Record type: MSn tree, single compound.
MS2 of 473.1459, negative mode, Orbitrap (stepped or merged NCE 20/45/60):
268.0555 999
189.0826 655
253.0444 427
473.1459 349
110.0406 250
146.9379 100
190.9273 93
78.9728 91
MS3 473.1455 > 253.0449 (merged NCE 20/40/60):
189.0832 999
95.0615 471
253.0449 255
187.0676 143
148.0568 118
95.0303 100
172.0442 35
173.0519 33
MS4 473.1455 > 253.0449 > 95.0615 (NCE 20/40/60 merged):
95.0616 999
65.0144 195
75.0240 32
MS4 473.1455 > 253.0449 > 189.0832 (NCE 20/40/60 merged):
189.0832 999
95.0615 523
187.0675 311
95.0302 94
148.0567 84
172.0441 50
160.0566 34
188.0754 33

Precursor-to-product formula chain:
C23H23F2N4O3S- -(C12H13FN2O)-> C11H10FN2O2S- -(C6H3FO2S)-> C5H7N2-
C23H23F2N4O3S- -(C12H13FN2O)-> C11H10FN2O2S- -(O2S)-> C11H10FN2-
How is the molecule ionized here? [M-H]-. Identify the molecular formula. C23H24F2N4O3S. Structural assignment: Cc1nn(-c2ccc(F)cc2)c(C)c1S(=O)(=O)N1CCC(C(=O)Nc2ccccc2F)CC1.
